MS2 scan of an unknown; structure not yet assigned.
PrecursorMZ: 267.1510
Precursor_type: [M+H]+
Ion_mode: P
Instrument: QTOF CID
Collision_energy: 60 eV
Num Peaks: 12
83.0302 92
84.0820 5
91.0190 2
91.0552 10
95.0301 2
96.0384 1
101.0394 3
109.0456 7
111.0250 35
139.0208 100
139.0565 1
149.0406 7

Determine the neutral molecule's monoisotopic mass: 266.1431. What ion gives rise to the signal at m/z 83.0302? C5H4F+. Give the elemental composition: C14H19FN2O2. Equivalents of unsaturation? 6. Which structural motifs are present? amide, secondary amine, benzene ring, pyrrolidine, aryl fluoride. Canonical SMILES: CCOc1c(F)cccc1C(=O)NCC1CCCN1.
